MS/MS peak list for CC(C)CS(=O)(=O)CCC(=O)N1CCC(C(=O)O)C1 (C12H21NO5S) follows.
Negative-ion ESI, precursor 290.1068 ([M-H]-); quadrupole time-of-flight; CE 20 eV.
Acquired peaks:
high [over 30%]: 121.033 [C4H9O2S-] 168.067 [C8H10NO3-]
mid [5 to 30%]: 124.077 [C7H10NO-] 290.107 [C12H20NO5S-]
